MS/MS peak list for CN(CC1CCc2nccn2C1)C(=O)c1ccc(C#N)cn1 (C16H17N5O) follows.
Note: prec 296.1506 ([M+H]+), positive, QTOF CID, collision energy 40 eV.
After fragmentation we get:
<pre>
103.030 47
119.061 18
120.069 24
131.025 43
133.077 19
135.092 100
174.066 14
296.150 24
</pre>
Collision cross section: 172.9
